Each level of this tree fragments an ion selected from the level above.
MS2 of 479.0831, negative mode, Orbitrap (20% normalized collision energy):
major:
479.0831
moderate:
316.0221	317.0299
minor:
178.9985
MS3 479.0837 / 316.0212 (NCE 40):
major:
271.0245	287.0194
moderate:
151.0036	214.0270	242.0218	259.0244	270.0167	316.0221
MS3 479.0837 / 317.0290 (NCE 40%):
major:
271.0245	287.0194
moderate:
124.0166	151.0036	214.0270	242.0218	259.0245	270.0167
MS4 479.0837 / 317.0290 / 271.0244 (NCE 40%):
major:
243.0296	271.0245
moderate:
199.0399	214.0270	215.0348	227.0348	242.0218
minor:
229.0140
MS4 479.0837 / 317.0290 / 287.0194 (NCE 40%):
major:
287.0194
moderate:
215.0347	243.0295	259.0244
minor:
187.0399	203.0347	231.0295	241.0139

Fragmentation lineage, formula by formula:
C21H19O13-, minus C6H11O5 gives C15H8O8-
C21H19O13-, minus C6H10O5 gives C15H9O8-, minus CH2O2 gives C14H7O6-
C21H19O13-, minus C6H10O5 gives C15H9O8-, minus CH2O gives C14H7O7-
Question: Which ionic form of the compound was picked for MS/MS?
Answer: [M-H]-
Question: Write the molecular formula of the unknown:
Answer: C21H20O13
Question: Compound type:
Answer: Flavonoid glycosides
Question: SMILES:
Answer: O=c1c(OC2OC(CO)C(O)C(O)C2O)c(-c2cc(O)c(O)c(O)c2)oc2cc(O)cc(O)c12
Question: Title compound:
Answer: myricetin-3-O-hexoside
